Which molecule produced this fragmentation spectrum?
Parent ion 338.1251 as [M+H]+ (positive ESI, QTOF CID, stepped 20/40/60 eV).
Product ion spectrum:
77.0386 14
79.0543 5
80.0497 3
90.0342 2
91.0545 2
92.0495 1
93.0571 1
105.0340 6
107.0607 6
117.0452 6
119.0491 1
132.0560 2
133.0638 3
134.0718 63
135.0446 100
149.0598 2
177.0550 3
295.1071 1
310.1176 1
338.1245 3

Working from [M+H]+: M = 338.1251 - 1.0073 = 337.1178 Da.
My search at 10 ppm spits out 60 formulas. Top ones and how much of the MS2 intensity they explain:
C17H15N5O3 +1.0 ppm, 100%
C14H16FN5O4 -2.4 ppm, 100%
C12H16ClN9O +3.5 ppm, 100%
C15H20N3O4P -3.9 ppm, 100%
Result: C17H15N5O3 (+1.0 ppm, RDBE 13). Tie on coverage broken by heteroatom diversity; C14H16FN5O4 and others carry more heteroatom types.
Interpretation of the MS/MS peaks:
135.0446 C8H7O2+, loss of C9H9N5O; methylenedioxybenzyl or methoxybenzoyl
133.0638 C9H9O+, loss of C8H7N5O2
105.0340 C7H5O+, loss of C10H11N5O2
79.0543 C6H7+, loss of C11H9N5O3
77.0386 C6H5+, loss of C11H11N5O3; phenyl
Fragment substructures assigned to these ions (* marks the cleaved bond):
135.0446 *Cc1ccc2c(c1)OCO2
79.0543 *c1cccc(*)c1
77.0386 *c1cccc(*)c1
Verdict: 3-(1,3-dioxaindan-5-yl)-N-[3-(1H-1,2,3,4-tetrazol-1-yl)phenyl]propanamide, formula C17H15N5O3, SMILES c12cc(CCC(=O)Nc3cccc(-n4cnnn4)c3)ccc1OCO2.
